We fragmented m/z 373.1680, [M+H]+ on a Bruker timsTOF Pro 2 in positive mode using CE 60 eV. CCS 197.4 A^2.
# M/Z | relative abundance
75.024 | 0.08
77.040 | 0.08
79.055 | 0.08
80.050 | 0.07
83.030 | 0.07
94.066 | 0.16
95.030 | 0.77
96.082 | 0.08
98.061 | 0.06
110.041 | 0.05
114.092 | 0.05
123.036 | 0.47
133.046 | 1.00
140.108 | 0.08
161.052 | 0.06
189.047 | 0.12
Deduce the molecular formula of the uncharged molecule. C19H21FN4O3
Annotate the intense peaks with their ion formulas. 189.047 C10H6FN2O+; 140.108 C8H14NO+; 95.030 C6H4F+
Write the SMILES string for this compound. Fc1ccccc1-n1nc(C(=O)NCC2CN(C3CC3)CCO2)ccc1=O
